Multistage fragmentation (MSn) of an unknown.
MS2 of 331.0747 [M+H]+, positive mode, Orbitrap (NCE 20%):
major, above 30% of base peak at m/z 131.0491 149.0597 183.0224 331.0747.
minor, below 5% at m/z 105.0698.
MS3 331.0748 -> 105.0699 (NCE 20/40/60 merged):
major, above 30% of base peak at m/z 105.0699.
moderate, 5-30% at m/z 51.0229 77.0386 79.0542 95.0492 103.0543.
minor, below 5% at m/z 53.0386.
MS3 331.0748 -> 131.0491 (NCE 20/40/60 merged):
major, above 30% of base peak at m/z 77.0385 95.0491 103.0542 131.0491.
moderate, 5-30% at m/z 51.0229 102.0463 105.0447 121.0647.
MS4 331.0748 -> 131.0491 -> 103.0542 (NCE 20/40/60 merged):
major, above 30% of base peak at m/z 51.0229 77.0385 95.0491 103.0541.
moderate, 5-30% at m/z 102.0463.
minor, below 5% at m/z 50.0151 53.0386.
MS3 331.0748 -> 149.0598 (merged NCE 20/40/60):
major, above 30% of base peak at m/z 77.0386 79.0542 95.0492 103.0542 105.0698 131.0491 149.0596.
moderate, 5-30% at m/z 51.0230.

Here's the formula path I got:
C16H15N2O4S+ -(C8H6N2O4S)-> C8H9+
C16H15N2O4S+ -(C7H8N2O3S)-> C9H7O+ -(CO)-> C8H7+
C16H15N2O4S+ -(C7H6N2O2S)-> C9H9O2+
- Molecular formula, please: C16H14N2O4S
- Canonical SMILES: N#Cc1ccccc1S(=O)(=O)NCCc1cccc(C(=O)O)c1
